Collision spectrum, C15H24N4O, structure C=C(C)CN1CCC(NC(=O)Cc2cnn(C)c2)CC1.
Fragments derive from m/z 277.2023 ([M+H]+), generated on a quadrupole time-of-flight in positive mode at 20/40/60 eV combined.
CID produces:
82.065   11%
84.081   9%
95.061   16%
110.097   4%
136.113   5%
138.128   49%
206.129   4%
277.203   100%
CCS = 169.2
